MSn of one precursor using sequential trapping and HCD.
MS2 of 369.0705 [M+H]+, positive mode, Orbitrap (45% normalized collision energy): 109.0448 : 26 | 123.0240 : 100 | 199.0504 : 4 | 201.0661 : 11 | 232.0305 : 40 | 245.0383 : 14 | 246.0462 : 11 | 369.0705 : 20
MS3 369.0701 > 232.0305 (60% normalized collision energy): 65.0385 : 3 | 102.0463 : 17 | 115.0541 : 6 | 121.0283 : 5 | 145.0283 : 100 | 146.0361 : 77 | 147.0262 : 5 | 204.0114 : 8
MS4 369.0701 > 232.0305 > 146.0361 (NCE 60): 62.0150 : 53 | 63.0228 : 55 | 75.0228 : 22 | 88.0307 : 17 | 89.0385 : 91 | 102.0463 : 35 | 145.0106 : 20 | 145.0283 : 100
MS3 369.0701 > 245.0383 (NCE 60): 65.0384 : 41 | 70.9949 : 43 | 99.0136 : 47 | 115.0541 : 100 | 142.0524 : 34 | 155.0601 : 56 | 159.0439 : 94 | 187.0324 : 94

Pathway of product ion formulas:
C19H14FN2O3S+ -(C7H5FO)-> C12H9N2O2S+
FORMULA: C19H13FN2O3S
SMILES: O=C(CSc1ccc(-c2ccc3c(c2)OCO3)nn1)c1ccc(F)cc1
